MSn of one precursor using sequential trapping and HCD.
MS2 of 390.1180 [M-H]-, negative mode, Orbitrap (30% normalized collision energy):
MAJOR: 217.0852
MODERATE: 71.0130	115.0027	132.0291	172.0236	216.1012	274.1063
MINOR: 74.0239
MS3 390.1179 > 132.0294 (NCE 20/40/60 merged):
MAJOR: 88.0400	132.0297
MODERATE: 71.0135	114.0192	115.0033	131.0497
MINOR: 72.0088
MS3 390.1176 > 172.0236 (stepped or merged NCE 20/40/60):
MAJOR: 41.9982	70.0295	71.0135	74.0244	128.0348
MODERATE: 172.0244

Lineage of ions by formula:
C19H20NO8- -(C15H14O4)-> C4H6NO4-
- MolecularFormula: C19H21NO8
- Structural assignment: CCCc1cc(=O)oc2c(C)c(OCC(=O)NC(CC(=O)O)C(=O)O)ccc12
- Can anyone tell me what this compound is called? EiM07-16913
